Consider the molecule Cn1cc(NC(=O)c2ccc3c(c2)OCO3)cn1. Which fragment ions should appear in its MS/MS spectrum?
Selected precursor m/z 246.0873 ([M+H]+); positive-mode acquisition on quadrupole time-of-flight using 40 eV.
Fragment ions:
minor (≤ 5 %): 96.0560,160.0400
moderate (5–30 %): 65.0388
major (> 30 %): 121.0289,149.0238
